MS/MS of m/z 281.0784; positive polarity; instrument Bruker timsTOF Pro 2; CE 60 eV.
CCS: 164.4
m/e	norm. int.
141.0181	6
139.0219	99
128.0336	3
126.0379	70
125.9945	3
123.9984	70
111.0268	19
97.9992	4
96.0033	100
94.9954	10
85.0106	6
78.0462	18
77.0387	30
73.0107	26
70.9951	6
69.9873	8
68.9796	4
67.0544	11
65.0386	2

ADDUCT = [M+H]+
FORMULA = C13H16N2OS2
FRAGMENTS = 139.0219 C7H7OS+; 126.0379 C6H8NS+; 123.9984 C6H4OS+; 111.0268 C6H7S+; 96.0033 C5H4S+; 94.9954 C5H3S+; 85.0106 C4H5S+; 68.9796 C3HS+
GROUPS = amide, thiophene, thiazole
NAME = 5-ethyl-N-[2-(4-methyl-1,3-thiazol-2-yl)ethyl]thiophene-2-carboxamide
SMILES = CCc1ccc(C(=O)NCCc2nc(C)cs2)s1
